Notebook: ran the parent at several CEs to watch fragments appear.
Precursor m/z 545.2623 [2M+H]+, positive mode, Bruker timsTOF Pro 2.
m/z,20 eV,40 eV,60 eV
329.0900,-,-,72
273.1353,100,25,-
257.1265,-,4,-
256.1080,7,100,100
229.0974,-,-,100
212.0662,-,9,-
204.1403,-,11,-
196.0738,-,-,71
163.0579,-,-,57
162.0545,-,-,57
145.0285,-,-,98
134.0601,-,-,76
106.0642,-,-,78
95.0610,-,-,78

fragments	273.1353 C14H17N4O2+, 256.1080 C14H14N3O2+, 162.0545 C9H8NO2+, 145.0285 C9H5O2+, 134.0601 C8H8NO+, 106.0642 C7H8N+, 95.0610 C5H7N2+
formula	C14H16N4O2
smiles	CCc1[nH]ncc1NC(=O)c1cccc(C(N)=O)c1C
